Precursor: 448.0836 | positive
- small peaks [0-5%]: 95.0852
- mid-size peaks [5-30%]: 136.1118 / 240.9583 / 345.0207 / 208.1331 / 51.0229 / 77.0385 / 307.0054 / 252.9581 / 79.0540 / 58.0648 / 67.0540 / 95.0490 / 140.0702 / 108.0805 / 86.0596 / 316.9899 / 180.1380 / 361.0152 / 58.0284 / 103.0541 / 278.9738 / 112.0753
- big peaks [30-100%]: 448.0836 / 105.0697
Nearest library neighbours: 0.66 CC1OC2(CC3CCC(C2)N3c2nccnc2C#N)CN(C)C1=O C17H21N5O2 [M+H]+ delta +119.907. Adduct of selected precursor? [M+H]+. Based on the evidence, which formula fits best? C18H21BrF3N3O2. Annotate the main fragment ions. 240.9583 C6H5BrF3N2+; 136.1118 C9H14N+; 105.0697 C8H9+. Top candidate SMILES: CC1OC2(CC3CCC(C2)N3c2ncc(C(F)(F)F)cc2Br)CN(C)C1=O. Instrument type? Orbitrap ID-X, MSn scans merged into one pseudo-MS2. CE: merged NCE 20/40/45/60.
